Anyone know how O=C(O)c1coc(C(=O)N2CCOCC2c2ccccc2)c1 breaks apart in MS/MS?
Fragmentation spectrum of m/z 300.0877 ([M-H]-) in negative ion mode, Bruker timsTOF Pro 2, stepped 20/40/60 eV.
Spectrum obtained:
{"mz_values": [83.0128,111.0073,130.0655,132.0813,256.0977,300.0856], "intensity_values": [9,36,3,10,100,5], "ion": ["C4H3O2-","C5H3O3-","C9H8N-","C9H10N-","C15H14NO3-","C16H14NO5-"]}
